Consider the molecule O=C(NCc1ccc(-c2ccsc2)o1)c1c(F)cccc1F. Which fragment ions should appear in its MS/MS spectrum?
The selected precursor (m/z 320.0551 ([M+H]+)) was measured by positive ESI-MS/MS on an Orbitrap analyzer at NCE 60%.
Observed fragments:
abundant (30-100%):
91.054,163.021
less abundant (5-30%):
110.990,134.018,135.026
low abundance (0-5%):
65.038
